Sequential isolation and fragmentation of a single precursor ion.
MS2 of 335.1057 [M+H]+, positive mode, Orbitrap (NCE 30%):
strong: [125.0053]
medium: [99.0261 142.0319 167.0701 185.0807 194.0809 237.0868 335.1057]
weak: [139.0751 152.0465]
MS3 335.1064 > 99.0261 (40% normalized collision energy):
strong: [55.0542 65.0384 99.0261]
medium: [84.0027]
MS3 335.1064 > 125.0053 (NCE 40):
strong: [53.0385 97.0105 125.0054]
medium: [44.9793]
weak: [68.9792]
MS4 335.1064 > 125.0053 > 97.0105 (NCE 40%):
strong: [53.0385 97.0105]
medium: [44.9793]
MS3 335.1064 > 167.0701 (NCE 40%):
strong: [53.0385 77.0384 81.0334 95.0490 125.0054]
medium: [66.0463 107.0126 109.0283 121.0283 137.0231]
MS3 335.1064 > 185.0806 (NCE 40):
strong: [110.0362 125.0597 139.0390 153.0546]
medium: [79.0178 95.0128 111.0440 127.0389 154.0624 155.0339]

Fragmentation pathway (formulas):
C16H19N2O4S+ -(C11H12N2O4)-> C5H7S+
C16H19N2O4S+ -(C10H14N2O3)-> C6H5OS+ -(CO)-> C5H5S+
C16H19N2O4S+ -(C7H8N2OS)-> C9H11O3+
Which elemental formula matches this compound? C16H18N2O4S
Tentative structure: COc1cc(C=NNC(=O)c2sccc2C)cc(OC)c1OC
